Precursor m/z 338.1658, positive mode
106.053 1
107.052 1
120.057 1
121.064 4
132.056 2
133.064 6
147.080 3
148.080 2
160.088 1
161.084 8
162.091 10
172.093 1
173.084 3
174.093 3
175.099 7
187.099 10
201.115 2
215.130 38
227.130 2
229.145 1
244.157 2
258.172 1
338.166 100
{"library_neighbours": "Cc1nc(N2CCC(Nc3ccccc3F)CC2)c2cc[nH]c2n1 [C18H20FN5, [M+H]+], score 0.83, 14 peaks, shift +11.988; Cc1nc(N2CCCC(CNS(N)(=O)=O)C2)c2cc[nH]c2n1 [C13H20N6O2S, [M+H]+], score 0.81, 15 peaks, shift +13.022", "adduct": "[M+H]+", "formula": "C15H23N5O2S", "fragments": "215.130 C12H15N4+; 187.099 C10H11N4+; 175.099 C9H11N4+", "smiles": "Cc1nc(N2CCCC(CN(C)S(C)(=O)=O)C2)c2cc[nH]c2n1", "instrument": "Bruker timsTOF Pro 2", "collision_energy": "stepped 20/40/60 eV", "ccs": "171.5"}
